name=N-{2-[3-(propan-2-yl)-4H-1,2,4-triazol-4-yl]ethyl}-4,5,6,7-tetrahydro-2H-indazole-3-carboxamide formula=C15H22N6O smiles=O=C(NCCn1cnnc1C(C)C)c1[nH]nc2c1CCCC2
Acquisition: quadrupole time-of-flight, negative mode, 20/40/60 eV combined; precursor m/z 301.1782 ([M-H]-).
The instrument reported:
large (> 30 %): 110.073 [C5H8N3-] | medium (5–30 %): 94.042 [C4H4N3-], 95.049, 190.099 [C10H12N3O-], 301.179 [C15H21N6O-]
